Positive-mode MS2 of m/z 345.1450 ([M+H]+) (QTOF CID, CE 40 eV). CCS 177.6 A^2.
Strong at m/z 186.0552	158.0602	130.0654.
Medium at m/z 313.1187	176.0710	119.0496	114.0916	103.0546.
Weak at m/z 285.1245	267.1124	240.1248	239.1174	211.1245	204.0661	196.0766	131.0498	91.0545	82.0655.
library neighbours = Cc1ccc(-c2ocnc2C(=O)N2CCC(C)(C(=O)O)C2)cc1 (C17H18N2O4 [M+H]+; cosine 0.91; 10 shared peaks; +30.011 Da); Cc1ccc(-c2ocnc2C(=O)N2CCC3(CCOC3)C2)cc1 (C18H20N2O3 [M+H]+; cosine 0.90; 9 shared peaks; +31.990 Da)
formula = C18H20N2O5
smiles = COCC1(C(=O)O)CCCN1C(=O)c1ncoc1-c1ccc(C)cc1
name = 2-(methoxymethyl)-1-[5-(4-methylphenyl)-1,3-oxazole-4-carbonyl]pyrrolidine-2-carboxylic acid
